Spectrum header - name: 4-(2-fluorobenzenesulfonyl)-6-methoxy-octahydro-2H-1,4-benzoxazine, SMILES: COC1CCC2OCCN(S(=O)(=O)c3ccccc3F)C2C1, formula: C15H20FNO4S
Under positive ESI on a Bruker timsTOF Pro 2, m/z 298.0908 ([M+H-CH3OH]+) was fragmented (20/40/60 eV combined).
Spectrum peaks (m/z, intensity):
strong (>30%): 256.047 230.026 202.034 [C8H9FNO2S+] 158.992 [C6H4FO2S+] 149.059 139.102 138.092 75.024
medium (5-30%): 220.074
weak (<5%): 83.036 [C4H5NO+]
Ion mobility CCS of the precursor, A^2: 156.1
